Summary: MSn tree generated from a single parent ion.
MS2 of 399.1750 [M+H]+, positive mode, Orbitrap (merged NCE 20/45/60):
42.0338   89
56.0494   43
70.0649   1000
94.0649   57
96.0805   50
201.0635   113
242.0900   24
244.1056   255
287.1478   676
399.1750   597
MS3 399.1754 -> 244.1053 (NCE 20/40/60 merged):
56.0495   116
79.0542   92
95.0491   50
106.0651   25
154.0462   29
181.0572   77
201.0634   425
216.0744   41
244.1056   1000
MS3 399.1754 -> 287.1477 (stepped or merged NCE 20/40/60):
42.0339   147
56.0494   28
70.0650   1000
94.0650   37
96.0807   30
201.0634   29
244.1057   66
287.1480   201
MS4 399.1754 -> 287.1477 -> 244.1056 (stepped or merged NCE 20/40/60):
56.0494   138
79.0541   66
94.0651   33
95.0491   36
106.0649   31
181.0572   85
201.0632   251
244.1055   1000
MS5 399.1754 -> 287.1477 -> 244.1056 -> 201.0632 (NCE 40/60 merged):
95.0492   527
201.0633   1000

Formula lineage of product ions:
C17H22F3N6O2+ -(C6H9N3O2)-> C11H13F3N3+
C17H22F3N6O2+ -(C4H4N2O2)-> C13H18F3N4+ -(C2H5N)-> C11H13F3N3+ -(C2H5N)-> C9H8F3N2+
formula: C17H21F3N6O2
smiles: O=C(CN1CCC(c2nc(C(F)(F)F)n3c2CNCC3)CC1)Nc1ccon1
